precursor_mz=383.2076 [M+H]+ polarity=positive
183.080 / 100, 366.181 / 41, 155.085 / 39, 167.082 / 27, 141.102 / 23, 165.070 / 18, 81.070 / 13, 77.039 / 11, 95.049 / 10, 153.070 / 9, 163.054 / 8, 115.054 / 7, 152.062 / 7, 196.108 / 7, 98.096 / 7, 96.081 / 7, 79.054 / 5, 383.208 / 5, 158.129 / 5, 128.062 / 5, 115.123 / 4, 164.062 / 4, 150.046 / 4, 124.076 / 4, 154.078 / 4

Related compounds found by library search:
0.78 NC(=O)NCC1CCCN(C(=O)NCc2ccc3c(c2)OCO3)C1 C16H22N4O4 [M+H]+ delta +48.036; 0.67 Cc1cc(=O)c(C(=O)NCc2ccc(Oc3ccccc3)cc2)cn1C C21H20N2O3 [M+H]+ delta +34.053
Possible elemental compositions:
C21H26N4O3 (-0.4 ppm), C11H24F2N10O3 (+0.6 ppm), C18H30ClF3N2O (+1.2 ppm), C14H32ClN6O2P (-2.5 ppm), C18H33ClF2N2S (-4.7 ppm); 30 CHNOPSFCl formulas within 5 ppm
Top-ranked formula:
C21H26N4O3
Key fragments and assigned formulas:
366.181 C21H24N3O3+; 183.080 C13H11O+; 167.082 C8H11N2O2+; 155.085 C12H11+; 141.102 C7H13N2O+
What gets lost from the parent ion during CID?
H3N (ammonia) to 366.181
List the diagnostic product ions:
77.039 = phenyl
What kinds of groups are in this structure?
urea; benzene ring; piperidine
Give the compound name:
3-[(carbamoylamino)methyl]-N-[(2-phenoxyphenyl)methyl]piperidine-1-carboxamide
Compound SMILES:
NC(=O)NCC1CCCN(C(=O)NCc2ccccc2Oc2ccccc2)C1
MS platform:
Orbitrap ID-X, MSn scans merged into one pseudo-MS2
Which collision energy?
merged NCE 15/20/40/60
